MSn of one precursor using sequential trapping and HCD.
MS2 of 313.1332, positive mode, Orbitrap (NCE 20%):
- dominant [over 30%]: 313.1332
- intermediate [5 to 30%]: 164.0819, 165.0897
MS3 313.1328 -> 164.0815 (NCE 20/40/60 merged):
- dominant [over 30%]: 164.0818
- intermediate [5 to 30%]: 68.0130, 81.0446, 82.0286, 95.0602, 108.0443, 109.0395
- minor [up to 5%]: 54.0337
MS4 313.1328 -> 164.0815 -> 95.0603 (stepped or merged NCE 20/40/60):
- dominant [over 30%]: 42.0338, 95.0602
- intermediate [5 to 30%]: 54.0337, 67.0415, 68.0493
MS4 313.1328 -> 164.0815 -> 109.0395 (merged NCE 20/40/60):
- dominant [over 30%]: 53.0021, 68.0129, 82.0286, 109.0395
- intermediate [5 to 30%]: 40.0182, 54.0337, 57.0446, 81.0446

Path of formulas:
C13H21N4O3S+ -(C5H11NO2S)-> C8H10N3O+ -(C3H3NO)-> C5H7N2+
C13H21N4O3S+ -(C5H11NO2S)-> C8H10N3O+ -(C3H5N)-> C5H5N2O+
Question: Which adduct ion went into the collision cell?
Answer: [M+H]+
Question: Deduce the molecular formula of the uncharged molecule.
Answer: C13H20N4O3S
Question: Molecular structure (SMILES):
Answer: COc1ccnc(N2CC(CN(C)S(=O)(=O)C3CC3)C2)n1
